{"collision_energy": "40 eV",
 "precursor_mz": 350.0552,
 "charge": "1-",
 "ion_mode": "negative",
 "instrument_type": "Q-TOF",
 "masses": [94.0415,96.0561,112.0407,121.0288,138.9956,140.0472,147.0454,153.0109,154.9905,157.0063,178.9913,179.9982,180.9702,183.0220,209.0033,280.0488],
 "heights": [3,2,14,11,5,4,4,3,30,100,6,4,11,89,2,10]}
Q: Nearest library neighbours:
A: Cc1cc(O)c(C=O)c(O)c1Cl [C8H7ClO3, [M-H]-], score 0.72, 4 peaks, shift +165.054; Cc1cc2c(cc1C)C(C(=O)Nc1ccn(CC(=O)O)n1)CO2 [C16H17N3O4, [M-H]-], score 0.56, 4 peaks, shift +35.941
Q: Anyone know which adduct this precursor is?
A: [M-H]-
Q: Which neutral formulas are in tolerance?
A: C15H14ClN3O5 (+0.8 ppm), C14H14N3O6P (+1.3 ppm), C12H18Cl2F3NO3 (+2.5 ppm), C16H9N5O5 (+6.0 ppm), C11H24ClFNO2PS2 (-9.6 ppm); 113 CHNOPSFCl formulas within 10 ppm
Q: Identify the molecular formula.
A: C15H14ClN3O5
Q: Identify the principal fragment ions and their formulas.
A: 183.0220 C9H8ClO2-, 180.9702 C8H2ClO3-, 157.0063 C7H6ClO2-, 154.9905 C7H4ClO2-, 121.0288 C7H5O2-
Q: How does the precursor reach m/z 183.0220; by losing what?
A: C6H5N3O3
Q: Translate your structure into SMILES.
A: O=C(O)Cn1ccc(NC(=O)Cc2cc(Cl)c3c(c2)OCCO3)n1
